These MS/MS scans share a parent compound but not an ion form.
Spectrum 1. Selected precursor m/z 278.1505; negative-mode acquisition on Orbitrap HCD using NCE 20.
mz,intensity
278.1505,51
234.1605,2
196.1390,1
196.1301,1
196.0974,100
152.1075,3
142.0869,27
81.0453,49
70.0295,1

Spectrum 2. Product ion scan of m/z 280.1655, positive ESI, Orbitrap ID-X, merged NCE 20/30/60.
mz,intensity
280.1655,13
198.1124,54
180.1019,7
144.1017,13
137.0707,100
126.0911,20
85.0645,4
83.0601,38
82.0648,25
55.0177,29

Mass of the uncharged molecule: 279.1578 from 278.1505 as [M-H]-; 279.1582 from 280.1655 as [M+H]+.
Proposed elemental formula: C14H21N3O3. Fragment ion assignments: from the [M+H]+ precursor, 198.1124 C10H16NO3+; 137.0707 C7H9N2O+; 83.0601 C4H7N2+; 82.0648 C5H8N+; 55.0177 C3H3O+. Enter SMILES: Cc1cnn(CCC(=O)N2CCC(CC(=O)O)CC2)c1.
